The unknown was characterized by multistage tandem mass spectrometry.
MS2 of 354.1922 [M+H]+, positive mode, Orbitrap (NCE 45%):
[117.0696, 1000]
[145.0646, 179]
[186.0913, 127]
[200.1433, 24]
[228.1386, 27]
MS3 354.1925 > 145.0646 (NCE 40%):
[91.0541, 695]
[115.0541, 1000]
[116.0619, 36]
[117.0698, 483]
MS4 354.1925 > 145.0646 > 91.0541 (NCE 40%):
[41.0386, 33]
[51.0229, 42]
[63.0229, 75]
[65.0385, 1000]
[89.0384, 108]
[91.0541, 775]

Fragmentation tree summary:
C19H24N5O2+ -(C9H15N5O)-> C10H9O+ -(C3H2O)-> C7H7+
1. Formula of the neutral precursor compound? C19H23N5O2
2. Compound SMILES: C(=O)(N1CCC(n2cnc(C(N)=O)c2N)CC1)C1(c2ccccc2)CC1
